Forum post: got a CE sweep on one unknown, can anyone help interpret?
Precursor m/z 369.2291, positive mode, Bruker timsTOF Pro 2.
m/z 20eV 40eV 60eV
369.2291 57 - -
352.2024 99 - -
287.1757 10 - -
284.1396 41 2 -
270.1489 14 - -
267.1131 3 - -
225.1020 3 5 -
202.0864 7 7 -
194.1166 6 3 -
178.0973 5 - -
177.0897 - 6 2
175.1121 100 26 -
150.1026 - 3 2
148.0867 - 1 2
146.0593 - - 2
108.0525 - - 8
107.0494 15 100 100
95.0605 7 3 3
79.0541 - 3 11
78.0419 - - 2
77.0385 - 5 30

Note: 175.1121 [C12H15O+] is the top peak at low CE, replaced by 107.0494 [C7H7O+] once the energy is high.
Precursor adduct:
[M+H]+
Proposed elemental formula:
C21H28N4O2
Annotated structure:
Cn1cc(C2NC(=O)CCC2NCc2cccc(OC3CCCC3)c2)cn1
